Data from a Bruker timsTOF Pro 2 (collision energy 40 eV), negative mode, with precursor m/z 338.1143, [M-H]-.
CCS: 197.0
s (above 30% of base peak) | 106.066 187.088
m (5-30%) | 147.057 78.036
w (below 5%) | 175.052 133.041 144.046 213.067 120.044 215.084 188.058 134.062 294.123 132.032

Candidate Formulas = C18H17N3O4 (-1.0 ppm), C14H21F3NO3P (+1.4 ppm), C11H17N9O2S (-3.0 ppm), C10H22Cl2F3N5 (+3.4 ppm), C16H16F3N3O2 (+6.2 ppm); 63 CHNOPSFCl formulas within 10 ppm
Formula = C18H17N3O4
Name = 5-{[1-(4-methylphenyl)-2-oxopyrrolidin-3-yl]carbamoyl}pyridine-2-carboxylic acid
Smiles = Cc1ccc(N2CCC(NC(=O)c3ccc(C(=O)O)nc3)C2=O)cc1
